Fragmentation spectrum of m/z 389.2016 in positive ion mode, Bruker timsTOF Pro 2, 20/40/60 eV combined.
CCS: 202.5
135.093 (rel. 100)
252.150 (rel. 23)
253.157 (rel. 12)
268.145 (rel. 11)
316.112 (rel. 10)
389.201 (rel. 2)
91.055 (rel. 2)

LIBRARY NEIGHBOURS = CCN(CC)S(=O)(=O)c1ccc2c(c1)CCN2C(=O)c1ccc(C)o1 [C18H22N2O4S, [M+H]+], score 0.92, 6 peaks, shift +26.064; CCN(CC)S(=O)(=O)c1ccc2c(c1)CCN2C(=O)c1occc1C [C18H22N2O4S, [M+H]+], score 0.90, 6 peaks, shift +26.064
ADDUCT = [M+H]+
FORMULA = C20H28N4O2S
NEUTRAL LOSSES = C4H11N (diethylamine) to 316.112
GROUPS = aniline nitrogen, sulfonamide, benzene ring, pyrazole
SMILES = CCN(CC)S(=O)(=O)c1ccc2c(c1)CCN2Cc1cc2n(n1)CCCC2
